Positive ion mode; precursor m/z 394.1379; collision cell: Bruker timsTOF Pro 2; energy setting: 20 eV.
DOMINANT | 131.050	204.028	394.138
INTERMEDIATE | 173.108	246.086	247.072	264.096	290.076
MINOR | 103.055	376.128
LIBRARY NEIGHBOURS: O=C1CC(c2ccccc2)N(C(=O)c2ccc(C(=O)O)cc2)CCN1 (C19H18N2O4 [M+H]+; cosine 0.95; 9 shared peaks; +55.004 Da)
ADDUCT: [M+H]+
FORMULA: C19H18F3N3O3
GROUPS: amide, lactam, benzene ring, pyridine, trifluoromethyl
SMILES: O=C1CC(c2ccccc2)N(C(=O)c2ccc(OCC(F)(F)F)nc2)CCN1
